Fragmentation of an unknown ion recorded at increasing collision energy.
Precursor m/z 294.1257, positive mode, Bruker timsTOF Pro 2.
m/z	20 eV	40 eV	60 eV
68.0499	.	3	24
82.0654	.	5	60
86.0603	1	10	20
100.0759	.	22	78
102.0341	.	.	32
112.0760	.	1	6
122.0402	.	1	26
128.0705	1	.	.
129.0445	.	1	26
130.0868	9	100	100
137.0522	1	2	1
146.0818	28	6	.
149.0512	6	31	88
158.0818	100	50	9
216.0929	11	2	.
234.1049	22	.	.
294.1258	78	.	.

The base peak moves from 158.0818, C7H12NO3+, at the lowest energy to 130.0868, C6H12NO2+, at the highest.
Q: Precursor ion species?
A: [M+H]+
Q: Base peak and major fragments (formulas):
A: 234.1049 C12H13FN3O+, 216.0929 C12H11FN3+, 158.0818 C7H12NO3+, 149.0512 C8H6FN2+, 146.0818 C6H12NO3+, 130.0868 C6H12NO2+, 129.0445 C8H5N2+, 102.0341 C7H4N+
Q: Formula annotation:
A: C14H16FN3O3
Q: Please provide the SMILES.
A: COC(=O)C1CC(O)CN1Cc1nc2c(F)cccc2[nH]1
